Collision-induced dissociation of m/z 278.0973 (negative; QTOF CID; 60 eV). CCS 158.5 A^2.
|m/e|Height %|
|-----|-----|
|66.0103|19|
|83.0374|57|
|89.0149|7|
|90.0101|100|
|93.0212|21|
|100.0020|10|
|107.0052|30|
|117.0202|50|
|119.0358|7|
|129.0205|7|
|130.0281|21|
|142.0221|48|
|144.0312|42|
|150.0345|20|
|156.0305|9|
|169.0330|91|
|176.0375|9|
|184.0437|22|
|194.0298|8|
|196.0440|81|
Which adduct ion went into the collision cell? [M-H]-. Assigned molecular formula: C11H11F2N7. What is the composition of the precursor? C11H10F2N7-. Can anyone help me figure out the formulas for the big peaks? 196.0440 C7H4F2N5-, 184.0437 C6H4F2N5-, 169.0330 C6H3F2N4-, 144.0312 C6H2N5-, 117.0202 C5HN4-. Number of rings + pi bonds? 9. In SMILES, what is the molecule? FC(F)c1cc(NCCc2cc[nH]n2)n2ncnc2n1.
